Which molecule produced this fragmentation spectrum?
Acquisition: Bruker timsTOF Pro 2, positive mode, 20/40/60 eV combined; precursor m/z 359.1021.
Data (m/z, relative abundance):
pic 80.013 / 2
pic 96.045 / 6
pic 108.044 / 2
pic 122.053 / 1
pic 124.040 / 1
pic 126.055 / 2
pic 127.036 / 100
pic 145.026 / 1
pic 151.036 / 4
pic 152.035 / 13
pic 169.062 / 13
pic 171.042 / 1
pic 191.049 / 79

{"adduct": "[M+H]+", "neutral_mass": "358.0941", "formula": "C16H14F4N2O3", "rdbe": "9", "groups": "amide, benzene ring, trifluoromethyl, aryl fluoride", "smiles": "O=C(NC(CC(F)(F)F)c1ccc(F)cc1)c1noc2c1COCC2"}
